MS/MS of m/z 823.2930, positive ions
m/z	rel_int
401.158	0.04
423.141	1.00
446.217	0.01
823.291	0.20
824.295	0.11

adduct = [2M+Na]+
formula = C21H19F3N4O
instrument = Bruker timsTOF Pro 2
collision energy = 20 eV
ccs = 275.9
